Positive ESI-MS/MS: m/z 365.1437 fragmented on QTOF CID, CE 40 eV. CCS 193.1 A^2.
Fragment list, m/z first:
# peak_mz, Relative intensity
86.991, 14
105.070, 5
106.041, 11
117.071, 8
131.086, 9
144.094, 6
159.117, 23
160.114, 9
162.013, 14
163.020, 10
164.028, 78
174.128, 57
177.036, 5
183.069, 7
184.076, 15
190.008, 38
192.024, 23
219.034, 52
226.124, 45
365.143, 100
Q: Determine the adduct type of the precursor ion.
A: [M+H]+
Q: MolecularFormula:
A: C20H20N4OS
Q: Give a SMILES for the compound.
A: CC(C)c1cccc2c1CCN(C(=O)c1cnc(-c3ncccn3)s1)C2
